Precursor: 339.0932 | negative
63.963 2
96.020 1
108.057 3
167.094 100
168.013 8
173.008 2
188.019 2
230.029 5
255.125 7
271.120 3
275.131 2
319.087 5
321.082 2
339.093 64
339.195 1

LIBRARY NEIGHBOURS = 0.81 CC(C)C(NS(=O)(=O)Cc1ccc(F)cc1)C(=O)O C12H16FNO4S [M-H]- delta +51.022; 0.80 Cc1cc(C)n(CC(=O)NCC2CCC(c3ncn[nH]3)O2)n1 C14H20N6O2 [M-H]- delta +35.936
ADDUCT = [M-H]-
FORMULA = C14H17FN4O3S
GROUPS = sulfonamide; benzene ring; aryl fluoride
NAME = 1-(2-fluorophenyl)-N-{[(2R,5S)-5-(1H-1,2,4-triazol-5-yl)oxolan-2-yl]methyl}methanesulfonamide
SMILES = O=S(=O)(Cc1ccccc1F)NCC1CCC(c2ncn[nH]2)O1
INSTRUMENT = Orbitrap ID-X
COLLISION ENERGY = NCE 20%
